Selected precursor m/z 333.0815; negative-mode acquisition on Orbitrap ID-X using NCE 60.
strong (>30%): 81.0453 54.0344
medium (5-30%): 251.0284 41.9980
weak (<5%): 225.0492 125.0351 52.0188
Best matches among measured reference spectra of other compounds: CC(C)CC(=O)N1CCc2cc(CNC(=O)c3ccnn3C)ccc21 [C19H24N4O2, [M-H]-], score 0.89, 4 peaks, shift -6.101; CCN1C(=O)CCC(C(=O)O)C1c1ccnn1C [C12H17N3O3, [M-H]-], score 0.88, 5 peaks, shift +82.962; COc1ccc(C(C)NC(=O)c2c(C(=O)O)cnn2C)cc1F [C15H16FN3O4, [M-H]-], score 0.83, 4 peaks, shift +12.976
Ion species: [M-H]-
Elemental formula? C18H14N4OS
Number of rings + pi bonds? 14
Identify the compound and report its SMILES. Cn1nccc1C(=O)Nc1ccc(-c2nc3ccccc3s2)cc1
